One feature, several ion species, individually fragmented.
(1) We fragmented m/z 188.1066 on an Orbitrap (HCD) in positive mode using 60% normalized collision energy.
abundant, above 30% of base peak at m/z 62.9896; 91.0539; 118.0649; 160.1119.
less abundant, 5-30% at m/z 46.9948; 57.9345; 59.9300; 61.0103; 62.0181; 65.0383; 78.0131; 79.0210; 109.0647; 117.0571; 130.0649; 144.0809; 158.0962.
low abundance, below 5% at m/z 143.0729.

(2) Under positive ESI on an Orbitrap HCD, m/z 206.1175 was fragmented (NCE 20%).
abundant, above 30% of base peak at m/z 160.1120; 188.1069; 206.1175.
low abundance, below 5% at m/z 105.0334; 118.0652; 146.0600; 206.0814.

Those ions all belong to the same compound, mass 205.1099 from 188.1066 as [M+H-H2O]+; 205.1102 from 206.1175 as [M+H]+.
{"formula": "C12H15NO2", "fragments": "from the [M+H]+ precursor, 188.1069 C12H14NO+; 160.1120 C11H14N+; 146.0600 C9H8NO+", "smiles": "C(C(=O)O)c1ccccc1N1CCCC1"}
